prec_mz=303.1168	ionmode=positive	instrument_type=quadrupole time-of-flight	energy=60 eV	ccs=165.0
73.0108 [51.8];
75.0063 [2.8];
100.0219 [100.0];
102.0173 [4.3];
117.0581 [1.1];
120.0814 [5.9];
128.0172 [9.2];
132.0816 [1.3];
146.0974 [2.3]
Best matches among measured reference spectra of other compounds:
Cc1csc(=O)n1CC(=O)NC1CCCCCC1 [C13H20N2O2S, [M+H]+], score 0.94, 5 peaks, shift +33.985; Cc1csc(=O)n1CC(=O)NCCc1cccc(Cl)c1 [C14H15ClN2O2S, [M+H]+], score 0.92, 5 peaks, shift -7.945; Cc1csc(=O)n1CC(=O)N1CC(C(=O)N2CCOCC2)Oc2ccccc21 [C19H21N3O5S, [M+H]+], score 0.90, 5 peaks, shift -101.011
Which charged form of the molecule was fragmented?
[M+H]+
Formulas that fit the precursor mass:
C16H18N2O2S (+2.1 ppm), C13H16F6O (-3.3 ppm), C8H14F4N6O2 (-6.3 ppm), C9H15FN8OS (+7.2 ppm), C13H22N2O2S2 (-9.1 ppm); 49 CHNOPSFCl formulas within 10 ppm
Composition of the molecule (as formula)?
C16H18N2O2S
Assigned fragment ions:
128.0172 C5H6NOS+; 120.0814 C8H10N+; 100.0219 C4H6NS+
Ring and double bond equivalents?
9
Candidate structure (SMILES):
Cc1ccc2c(c1)CCCN2C(=O)Cn1c(C)csc1=O
